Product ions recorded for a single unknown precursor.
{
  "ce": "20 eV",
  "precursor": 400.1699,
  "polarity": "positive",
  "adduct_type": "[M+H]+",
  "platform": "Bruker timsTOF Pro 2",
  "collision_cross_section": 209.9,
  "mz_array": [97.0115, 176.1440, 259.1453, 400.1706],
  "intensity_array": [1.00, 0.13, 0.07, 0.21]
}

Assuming [M+H]+, what neutral mass results? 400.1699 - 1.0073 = 399.1626 Da.
Taking C21H25N3O3S from the 107 candidates at 10 ppm (+2.4 ppm error, RDBE 11).
Fragment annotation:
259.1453 C15H19N2O2+, loss of C6H7NOS
176.1440 C12H18N+, loss of C9H8N2O3S
97.0115 C5H5S+, loss of C16H21N3O3
Suggested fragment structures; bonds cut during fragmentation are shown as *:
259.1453 *C(=O)NCC(=O)N1CCC(Cc2ccccc2)CC1
176.1440 *N1CCC(Cc2ccccc2)CC1
97.0115 *Cc1cccs1
This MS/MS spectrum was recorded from O=C(NCC(=O)N1CCC(Cc2ccccc2)CC1)C(=O)NCc1cccs1, which has the formula C21H25N3O3S.
